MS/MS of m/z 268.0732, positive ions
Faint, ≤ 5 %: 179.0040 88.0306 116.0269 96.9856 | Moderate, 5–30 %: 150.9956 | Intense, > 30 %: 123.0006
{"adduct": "[M+H]+", "neutral_mass": "267.0662", "formula": "C13H14ClNO3", "fragments": "150.9956 C8H4ClO+, 123.0006 C7H4Cl+, 88.0306 C7H4+", "smiles": "CC(C)(O)CNC(=O)c1ccc(Cl)c2occc12", "instrument": "Bruker timsTOF Pro 2", "collision_energy": "60 eV", "ccs": "158.4"}
